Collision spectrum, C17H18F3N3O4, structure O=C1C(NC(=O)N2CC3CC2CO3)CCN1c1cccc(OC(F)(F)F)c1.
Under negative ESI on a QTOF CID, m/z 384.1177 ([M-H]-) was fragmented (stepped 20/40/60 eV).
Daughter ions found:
> 30 % | 98.062 [C5H8NO-] 285.050 [C12H8F3N2O3-] 384.117 [C17H17F3N3O4-]
5–30 % | 80.052 167.083 [C8H11N2O2-] 229.062 [C12H9N2O3-]
≤ 5 % | 80.050 [C5H6N-] 203.054 280.114
